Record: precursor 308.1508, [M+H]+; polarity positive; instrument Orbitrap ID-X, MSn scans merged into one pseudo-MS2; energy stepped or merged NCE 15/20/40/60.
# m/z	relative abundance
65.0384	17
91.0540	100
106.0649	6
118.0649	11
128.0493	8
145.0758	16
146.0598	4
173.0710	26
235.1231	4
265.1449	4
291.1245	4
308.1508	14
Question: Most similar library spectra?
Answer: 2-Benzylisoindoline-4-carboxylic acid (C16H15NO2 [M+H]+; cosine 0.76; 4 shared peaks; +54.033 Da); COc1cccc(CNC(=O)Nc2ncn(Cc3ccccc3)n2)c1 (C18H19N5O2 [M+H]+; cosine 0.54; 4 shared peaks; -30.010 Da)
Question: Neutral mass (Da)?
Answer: 307.1433
Question: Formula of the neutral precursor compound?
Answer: C17H17N5O
Question: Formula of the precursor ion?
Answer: C17H18N5O+
Question: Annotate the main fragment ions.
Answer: 291.1245 C17H15N4O+, 265.1449 C16H17N4+, 118.0649 C8H8N+, 106.0649 C7H8N+, 91.0540 C7H7+
Question: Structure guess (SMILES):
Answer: Nc1c(C(=O)NCc2ccccc2)nnn1Cc1ccccc1
Question: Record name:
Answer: 5-Amino-N,1-dibenzyl-1H-1,2,3-triazole-4-carboxamide
